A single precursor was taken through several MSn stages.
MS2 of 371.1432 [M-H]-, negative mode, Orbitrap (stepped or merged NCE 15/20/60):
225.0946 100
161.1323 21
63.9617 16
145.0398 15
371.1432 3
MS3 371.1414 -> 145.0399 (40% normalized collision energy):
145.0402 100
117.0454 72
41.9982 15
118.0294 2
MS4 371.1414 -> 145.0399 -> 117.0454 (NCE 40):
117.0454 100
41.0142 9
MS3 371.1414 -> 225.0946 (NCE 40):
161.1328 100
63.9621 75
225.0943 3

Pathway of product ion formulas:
C20H23N2O3S- -(C12H18O2S)-> C8H5N2O- -(CO)-> C7H5N2-
C20H23N2O3S- -(C8H6N2O)-> C12H17O2S-
State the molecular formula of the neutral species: C20H24N2O3S. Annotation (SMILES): O=S(=O)(c1c(C)cc(C(C)(C)C)cc1C)N1CC(=O)Nc2ccccc21.
